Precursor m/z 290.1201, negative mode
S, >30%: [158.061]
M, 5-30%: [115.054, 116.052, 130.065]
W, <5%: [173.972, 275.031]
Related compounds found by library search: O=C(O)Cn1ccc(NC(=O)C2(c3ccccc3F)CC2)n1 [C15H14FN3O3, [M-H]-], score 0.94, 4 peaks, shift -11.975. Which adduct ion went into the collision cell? [M-H]-. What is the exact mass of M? 291.1271. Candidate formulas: C7H20F2N5O3P (+0.7 ppm), C16H18FNO3 (+1.0 ppm), C9H15F2N7O2 (+6.3 ppm), C16H21NO2S (-6.6 ppm); 22 CHNOPSFCl formulas within 10 ppm. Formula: C16H18FNO3. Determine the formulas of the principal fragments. 158.061 C10H8NO-, 130.065 C9H8N-, 115.054 C9H7-. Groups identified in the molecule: carboxylic acid; amide; benzene ring; piperidine; aryl fluoride. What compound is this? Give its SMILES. O=C(O)C1CCCN(C(=O)C2(c3ccccc3F)CC2)C1. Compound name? 1-[1-(2-fluorophenyl)cyclopropanecarbonyl]piperidine-3-carboxylic acid. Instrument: Bruker timsTOF Pro 2. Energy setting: 40 eV. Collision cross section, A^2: 177.2.
